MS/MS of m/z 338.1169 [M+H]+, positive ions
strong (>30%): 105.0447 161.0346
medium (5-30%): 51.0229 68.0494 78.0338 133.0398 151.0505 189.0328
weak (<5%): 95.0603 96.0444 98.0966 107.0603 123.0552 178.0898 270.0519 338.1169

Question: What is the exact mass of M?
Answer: 337.1096
Question: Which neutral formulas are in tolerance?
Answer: C15H19N3O4S (0.0 ppm), C13H21FNO6P (+1.7 ppm), C11H22ClF2NO6 (-2.2 ppm); 37 CHNOPSFCl formulas within 5 ppm
Question: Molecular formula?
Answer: C15H19N3O4S
Question: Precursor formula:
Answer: C15H20N3O4S+
Question: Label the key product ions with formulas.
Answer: 161.0346 C8H5N2O2+; 133.0398 C7H5N2O+; 105.0447 C6H5N2+; 96.0444 C5H6NO+; 78.0338 C5H4N+; 68.0494 C4H6N+; 51.0229 C4H3+
Question: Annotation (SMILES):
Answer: CS(=O)(=O)C1CCCN(C(=O)c2ccc3[nH]c(=O)[nH]c3c2)CC1
Question: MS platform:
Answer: Orbitrap ID-X, MSn scans merged into one pseudo-MS2
Question: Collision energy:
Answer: stepped or merged NCE 20/30/40/60
